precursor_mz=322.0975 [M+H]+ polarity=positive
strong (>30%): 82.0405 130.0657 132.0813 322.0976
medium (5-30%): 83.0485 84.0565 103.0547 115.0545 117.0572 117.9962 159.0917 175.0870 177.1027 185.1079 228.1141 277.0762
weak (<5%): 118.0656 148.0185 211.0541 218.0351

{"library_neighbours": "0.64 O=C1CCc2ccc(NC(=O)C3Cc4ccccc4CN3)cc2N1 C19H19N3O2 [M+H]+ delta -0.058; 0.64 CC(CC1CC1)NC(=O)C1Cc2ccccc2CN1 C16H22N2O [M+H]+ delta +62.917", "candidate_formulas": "C13H15N5O3S (+2.1 ppm), C10H22ClF2N3S2 (-3.0 ppm), C12H17ClFN3O4 (+3.3 ppm); 66 CHNOPSFCl formulas within 10 ppm", "formula": "C13H15N5O3S", "fragments": "277.0762 C12H13N4O2S+; 177.1027 C10H13N2O+; 175.0870 C10H11N2O+; 132.0813 C9H10N+; 130.0657 C9H8N+; 103.0547 C8H7+; 84.0565 C3H6N3+; 82.0405 C3H4N3+", "groups": "amide; sulfonamide; benzene ring", "smiles": "Cn1nncc1S(=O)(=O)N1Cc2ccccc2CC1C(N)=O", "name": "(3S)-2-[(1-methyl-1H-1,2,3-triazol-5-yl)sulfonyl]-1,2,3,4-tetrahydroisoquinoline-3-carboxamide", "instrument": "Bruker timsTOF Pro 2", "collision_energy": "20/40/60 eV combined", "ccs": "168.3"}
